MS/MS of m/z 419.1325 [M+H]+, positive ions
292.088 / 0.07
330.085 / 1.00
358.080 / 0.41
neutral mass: 418.1253
candidate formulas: C20H17F3N4O3 (-0.1 ppm), C19H24F2O6S (-2.3 ppm), C23H19FN4OS (-2.7 ppm), C16H25F3O7S (-5.0 ppm); 107 CHNOPSFCl formulas within 5 ppm
formula: C20H17F3N4O3
fragments: 358.080 C18H11F3N3O2+; 330.085 C17H11F3N3O+; 292.088 C17H11FN3O+
groups: amide, alcohol, aniline nitrogen, benzene ring, pyrimidine, trifluoromethyl
name: GNF-5
smiles: O=C(NCCO)c1cccc(-c2cc(Nc3ccc(OC(F)(F)F)cc3)ncn2)c1
instrument: Orbitrap ID-X
collision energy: NCE 45%
